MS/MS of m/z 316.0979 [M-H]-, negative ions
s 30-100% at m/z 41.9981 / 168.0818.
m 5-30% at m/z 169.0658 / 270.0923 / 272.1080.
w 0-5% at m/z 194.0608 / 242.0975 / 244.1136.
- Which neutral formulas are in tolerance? C20H15NO3 (-0.1 ppm), C7H18Cl2FN9 (+1.7 ppm), C15H16ClN5O (+2.6 ppm), C10H21FNO7P (+3.8 ppm); 29 CHNOPSFCl formulas within 5 ppm
- Based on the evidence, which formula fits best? C20H15NO3
- Fragment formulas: 272.1080 C19H14NO-; 270.0923 C19H12NO-; 194.0608 C13H8NO-; 168.0818 C12H10N-; 41.9981 CNO-
- Motif-indicating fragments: 41.9981 = cyanate
- How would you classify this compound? Anilides
- Compound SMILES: O=C(O)c1ccccc1C(=O)Nc1ccc(-c2ccccc2)cc1
- Identity: Kartogenin
- Which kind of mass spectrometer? Orbitrap ID-X
- Which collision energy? NCE 60
